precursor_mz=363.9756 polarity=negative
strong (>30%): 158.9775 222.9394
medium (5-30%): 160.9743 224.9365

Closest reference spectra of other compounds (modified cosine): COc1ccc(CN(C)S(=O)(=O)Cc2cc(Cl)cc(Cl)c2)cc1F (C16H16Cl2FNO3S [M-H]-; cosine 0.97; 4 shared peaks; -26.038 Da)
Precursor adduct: [M-H]-
Neutral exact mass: 364.9826
Formula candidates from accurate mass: C12H13Cl2N3O2S2 (+0.7 ppm), C11H4F4N3O5P (+1.1 ppm), C14H6F2N3O3PS (-1.9 ppm), C12H8N5O3PS2 (+6.2 ppm), C10H12Cl2F2NO5P (+8.4 ppm); 130 CHNOPSFCl formulas within 10 ppm
Which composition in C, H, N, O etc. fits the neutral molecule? C12H13Cl2N3O2S2
Major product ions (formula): 222.9394 C7H5Cl2O2S-; 158.9775 C7H5Cl2-
Assign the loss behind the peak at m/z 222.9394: C5H7N3S
Give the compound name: 5-[(2,4-dichlorophenyl)methanesulfonyl]-N-propyl-1,3,4-thiadiazol-2-amine
Structure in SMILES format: CCCNc1nnc(S(=O)(=O)Cc2ccc(Cl)cc2Cl)s1
Instrument: Bruker timsTOF Pro 2
Which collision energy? 20 eV
Collision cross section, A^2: 175.9
